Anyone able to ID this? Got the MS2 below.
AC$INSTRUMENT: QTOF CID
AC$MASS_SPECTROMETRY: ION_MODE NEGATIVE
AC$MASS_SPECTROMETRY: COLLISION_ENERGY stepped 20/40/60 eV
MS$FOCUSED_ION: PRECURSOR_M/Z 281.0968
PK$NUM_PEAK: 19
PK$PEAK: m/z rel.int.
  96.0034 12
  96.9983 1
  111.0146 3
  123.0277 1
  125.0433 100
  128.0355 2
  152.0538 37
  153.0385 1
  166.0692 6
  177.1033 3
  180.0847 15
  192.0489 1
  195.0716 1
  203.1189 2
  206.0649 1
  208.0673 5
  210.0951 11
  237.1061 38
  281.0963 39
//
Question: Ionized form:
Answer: [M-H]-
Question: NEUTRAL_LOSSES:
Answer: CO2 (carbon dioxide) to 237.1061
Question: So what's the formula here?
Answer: C13H18N2O3S
Question: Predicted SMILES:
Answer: CC(C(=O)O)N(C)C(=O)c1scnc1C1CCCC1
Question: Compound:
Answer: 2-[1-(4-cyclopentyl-1,3-thiazol-5-yl)-N-methylformamido]propanoic acid
